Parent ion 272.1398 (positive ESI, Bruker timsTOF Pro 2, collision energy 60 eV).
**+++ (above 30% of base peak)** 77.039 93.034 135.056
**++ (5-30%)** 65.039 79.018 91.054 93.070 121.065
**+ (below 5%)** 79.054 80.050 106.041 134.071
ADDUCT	[M+H-H2O]+
CANDIDATE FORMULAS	C15H19N3O3 (+1.5 ppm), C13H21F2N3S (+2.3 ppm), C12H23ClF3NO (+3.7 ppm), C9H20N7O2P (+5.1 ppm), C13H16FN7 (-7.0 ppm); 19 CHNOPSFCl formulas within 10 ppm
FORMULA	C15H19N3O3
PRECURSOR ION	C15H18N3O2+
FRAGMENTS	135.056 C7H7N2O+; 93.034 C6H5O+; 77.039 C6H5+
GROUPS	carboxylic acid, amide, pyrazole
SMILES	O=C(NC1C2CCC(C2)C1C(=O)O)c1cc2n(n1)CCC2
